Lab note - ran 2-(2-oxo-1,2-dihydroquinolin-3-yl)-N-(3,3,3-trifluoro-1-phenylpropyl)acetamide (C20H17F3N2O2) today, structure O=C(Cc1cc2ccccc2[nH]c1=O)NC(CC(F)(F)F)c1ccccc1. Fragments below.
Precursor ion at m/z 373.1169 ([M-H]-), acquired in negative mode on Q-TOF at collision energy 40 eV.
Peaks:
130.066(31) (C9H8N-)
158.061(999) (C10H8NO-)
183.056(56) (C11H7N2O-)
184.041(217) (C11H6NO2-)
